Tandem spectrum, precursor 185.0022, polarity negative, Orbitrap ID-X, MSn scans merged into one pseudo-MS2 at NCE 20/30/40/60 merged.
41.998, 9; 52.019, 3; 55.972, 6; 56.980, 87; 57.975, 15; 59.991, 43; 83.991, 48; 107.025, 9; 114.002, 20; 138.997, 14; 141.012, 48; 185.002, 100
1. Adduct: [M-H]-
2. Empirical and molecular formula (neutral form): C6H6N2O3S
3. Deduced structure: O=C(O)CNC(=O)c1cscn1
